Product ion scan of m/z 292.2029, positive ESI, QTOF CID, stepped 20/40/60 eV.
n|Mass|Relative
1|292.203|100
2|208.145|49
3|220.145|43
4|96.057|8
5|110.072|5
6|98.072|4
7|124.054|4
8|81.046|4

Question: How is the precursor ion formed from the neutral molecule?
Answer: [M+H]+
Question: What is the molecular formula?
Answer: C16H25N3O2
Question: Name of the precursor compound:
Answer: 4-cyclopropyl-N-[3-methyl-1-(oxan-4-yl)-1H-pyrazol-4-yl]butanamide
Question: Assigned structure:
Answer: Cc1nn(C2CCOCC2)cc1NC(=O)CCCC1CC1
